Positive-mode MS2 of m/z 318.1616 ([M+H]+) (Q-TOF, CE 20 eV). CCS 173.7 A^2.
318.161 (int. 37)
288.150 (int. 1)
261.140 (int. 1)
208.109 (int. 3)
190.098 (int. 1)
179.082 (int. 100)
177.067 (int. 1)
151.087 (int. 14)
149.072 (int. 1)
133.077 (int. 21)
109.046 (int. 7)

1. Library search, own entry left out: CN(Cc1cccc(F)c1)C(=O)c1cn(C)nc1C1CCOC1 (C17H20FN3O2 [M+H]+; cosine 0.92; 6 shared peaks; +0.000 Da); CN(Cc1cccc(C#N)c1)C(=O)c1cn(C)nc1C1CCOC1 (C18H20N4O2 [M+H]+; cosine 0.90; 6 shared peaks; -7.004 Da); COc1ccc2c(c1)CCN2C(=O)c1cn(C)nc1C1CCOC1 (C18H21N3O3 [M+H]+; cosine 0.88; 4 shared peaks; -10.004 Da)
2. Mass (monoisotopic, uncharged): 317.1540
3. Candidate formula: C17H20FN3O2
4. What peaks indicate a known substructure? 109.046 = fluorobenzyl
5. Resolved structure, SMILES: C1CC(c2nn(C)cc2C(=O)N(C)Cc2ccc(F)cc2)CO1
